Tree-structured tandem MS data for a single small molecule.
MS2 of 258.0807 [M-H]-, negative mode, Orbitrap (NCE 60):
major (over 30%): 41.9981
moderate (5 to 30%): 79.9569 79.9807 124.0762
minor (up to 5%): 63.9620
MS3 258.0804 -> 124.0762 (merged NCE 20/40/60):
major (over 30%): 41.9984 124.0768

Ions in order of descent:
C11H16NO4S- -(C4H6O3S)-> C7H10NO-
Formula	C11H17NO4S
Smiles	O=C(NS(=O)(=O)C1CCOC1)C1CC1C1CC1
